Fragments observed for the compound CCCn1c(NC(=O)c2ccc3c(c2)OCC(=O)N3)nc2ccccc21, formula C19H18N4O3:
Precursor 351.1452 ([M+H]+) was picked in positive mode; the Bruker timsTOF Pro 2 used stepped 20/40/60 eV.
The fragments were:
peak 176.0353 100
peak 351.1456 92
peak 176.1190 29
peak 148.0400 24
peak 134.0720 10
peak 106.0293 8
peak 92.0499 6
peak 120.0451 5
peak 333.1353 2
Collision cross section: 187.3
